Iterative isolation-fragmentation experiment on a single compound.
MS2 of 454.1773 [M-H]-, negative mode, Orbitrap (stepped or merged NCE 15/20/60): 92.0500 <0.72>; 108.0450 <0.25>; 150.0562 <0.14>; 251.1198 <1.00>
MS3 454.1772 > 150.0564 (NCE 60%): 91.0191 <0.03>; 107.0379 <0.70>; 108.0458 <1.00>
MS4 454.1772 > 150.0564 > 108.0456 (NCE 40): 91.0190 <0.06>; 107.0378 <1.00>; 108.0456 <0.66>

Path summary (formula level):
C27H24N3O4- -(C19H16N2O2)-> C8H8NO2- -(C2H2O)-> C6H6NO-
What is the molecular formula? C27H25N3O4
Annotated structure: CC(=O)N1CC(C(=O)N2c3ccccc3CCC2C(=O)Nc2ccccc2)Oc2ccccc21
State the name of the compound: 1-(4-acetyl-3,4-dihydro-2H-1,4-benzoxazine-2-carbonyl)-N-phenyl-1,2,3,4-tetrahydroquinoline-2-carboxamide
